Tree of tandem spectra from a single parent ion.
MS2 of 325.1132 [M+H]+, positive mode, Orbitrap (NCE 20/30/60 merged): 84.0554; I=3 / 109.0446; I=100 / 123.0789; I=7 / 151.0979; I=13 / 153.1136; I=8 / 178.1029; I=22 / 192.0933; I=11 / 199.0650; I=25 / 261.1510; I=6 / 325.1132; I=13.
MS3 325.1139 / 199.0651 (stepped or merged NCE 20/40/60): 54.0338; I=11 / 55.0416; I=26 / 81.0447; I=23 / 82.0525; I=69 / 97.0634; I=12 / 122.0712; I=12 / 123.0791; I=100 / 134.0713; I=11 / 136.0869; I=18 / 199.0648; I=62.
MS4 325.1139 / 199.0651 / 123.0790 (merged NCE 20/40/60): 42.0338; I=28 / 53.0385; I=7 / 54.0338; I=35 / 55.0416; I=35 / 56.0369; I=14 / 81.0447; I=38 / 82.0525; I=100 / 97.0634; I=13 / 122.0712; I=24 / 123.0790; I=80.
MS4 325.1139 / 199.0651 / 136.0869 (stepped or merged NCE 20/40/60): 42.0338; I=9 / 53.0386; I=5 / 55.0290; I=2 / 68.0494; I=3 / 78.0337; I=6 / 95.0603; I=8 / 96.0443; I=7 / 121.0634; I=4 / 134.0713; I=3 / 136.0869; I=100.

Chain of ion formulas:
C14H18FN4O2S+, minus C7H7FO gives C7H11N4OS+, minus CH2NOS gives C6H9N3+
C14H18FN4O2S+, minus C7H7FO gives C7H11N4OS+, minus HNOS gives C7H10N3+
MolecularFormula: C14H17FN4O2S
Which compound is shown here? 3-{1-[(3-FLUOROPHENYL)METHANESULFONYL]PYRROLIDIN-2-YL}-5-METHYL-4H-1,2,4-TRIAZOLE
Give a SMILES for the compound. Cc1nc(C2CCCN2S(=O)(=O)Cc2cccc(F)c2)n[nH]1
